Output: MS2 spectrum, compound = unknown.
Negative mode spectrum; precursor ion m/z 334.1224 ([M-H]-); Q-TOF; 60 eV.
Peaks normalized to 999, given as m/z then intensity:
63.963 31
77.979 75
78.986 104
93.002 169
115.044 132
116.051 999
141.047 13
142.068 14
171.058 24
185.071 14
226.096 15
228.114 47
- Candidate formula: C16H21N3O3S
- SMILES: O=S(C)(=O)CCN1CCN(C(=O)c2cc3ccccc3[nH]2)CC1
